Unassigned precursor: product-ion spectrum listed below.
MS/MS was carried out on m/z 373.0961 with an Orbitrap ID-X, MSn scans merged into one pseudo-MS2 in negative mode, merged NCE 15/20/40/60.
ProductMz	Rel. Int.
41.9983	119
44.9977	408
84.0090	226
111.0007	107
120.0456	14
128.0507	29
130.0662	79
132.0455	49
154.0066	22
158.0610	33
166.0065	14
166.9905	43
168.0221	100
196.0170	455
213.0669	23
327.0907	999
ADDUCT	[M+HCOO]-
FORMULA	C18H17ClN2O2
SMILES	Cn1cc(C(O)CNC(=O)c2cccc(Cl)c2)c2ccccc21
